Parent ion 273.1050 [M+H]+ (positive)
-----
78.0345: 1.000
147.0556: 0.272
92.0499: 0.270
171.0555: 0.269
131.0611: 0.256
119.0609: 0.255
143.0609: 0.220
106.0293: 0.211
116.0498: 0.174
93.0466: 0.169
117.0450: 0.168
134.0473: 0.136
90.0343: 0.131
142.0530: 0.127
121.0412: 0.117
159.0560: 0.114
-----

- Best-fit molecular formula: C12H14F2N2O3
- Molecular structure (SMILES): CC1(C(F)F)CN(c2ncccc2C(=O)O)CCO1
- Instrument: Bruker timsTOF Pro 2
- CE: 60 eV
- Collision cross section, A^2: 152.1
